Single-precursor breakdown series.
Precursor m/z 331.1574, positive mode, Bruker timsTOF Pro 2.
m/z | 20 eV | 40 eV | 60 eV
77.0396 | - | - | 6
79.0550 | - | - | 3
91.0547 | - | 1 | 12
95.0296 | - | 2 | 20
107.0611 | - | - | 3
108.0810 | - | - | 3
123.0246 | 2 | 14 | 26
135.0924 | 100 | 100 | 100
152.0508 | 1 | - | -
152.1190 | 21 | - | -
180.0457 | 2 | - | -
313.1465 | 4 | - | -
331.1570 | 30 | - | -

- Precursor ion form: [M+H]+
- What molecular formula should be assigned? C17H19FN4O2
- Annotated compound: 2-[(4-fluorophenyl)formamido]-N-({4H,5H,6H,7H-pyrazolo[1,5-a]pyridin-2-yl}methyl)acetamide
- Compound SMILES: O=C(CNC(=O)c1ccc(F)cc1)NCc1cc2n(n1)CCCC2
